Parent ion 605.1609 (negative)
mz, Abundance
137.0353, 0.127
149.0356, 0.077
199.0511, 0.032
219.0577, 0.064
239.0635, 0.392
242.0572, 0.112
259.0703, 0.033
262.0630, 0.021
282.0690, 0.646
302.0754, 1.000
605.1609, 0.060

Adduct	[2M-H]-
Neutral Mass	303.0831
Formula	C12H12F3N3O3
Precursor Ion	C24H23F6N6O6-
Fragments	302.0754 C12H11F3N3O3-, 239.0635 C11H9F2N2O2-, 137.0353 C6H5N2O2-
Smiles	NC(=O)C1CN(C(=O)c2cncc(O)c2)CC1C(F)(F)F
Name	(3S,4S)-1-(5-hydroxypyridine-3-carbonyl)-4-(trifluoromethyl)pyrrolidine-3-carboxamide
Instrument	Bruker timsTOF Pro 2
Collision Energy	20/40/60 eV combined
Ccs	225.6
